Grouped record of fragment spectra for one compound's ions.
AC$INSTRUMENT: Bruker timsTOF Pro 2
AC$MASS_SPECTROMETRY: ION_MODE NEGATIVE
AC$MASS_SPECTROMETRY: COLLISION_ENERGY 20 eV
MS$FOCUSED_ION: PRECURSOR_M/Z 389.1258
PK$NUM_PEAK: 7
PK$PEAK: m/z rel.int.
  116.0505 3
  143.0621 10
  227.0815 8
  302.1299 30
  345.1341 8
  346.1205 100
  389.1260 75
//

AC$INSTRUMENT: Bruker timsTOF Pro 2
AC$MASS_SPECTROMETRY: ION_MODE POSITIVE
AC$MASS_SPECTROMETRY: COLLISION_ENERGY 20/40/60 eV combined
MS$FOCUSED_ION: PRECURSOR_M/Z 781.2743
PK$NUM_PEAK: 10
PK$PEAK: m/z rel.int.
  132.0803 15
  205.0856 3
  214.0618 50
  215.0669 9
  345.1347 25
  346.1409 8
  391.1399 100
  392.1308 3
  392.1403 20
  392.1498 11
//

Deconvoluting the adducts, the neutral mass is 390.1331 from 389.1258 as [M-H]-; 390.1335 from 781.2743 as [2M+H]+.
Q: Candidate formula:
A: C21H18N4O4
Q: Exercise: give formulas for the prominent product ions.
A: from the [M-H]- precursor, 346.1205 C20H16N3O3-, 345.1341 C20H17N4O2-, 302.1299 C19H16N3O-, 143.0621 C9H7N2-
Q: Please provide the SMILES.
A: c1(-n2nc(C(=O)N3Cc4ccccc4CC3C(=O)O)cc2C(N)=O)ccccc1
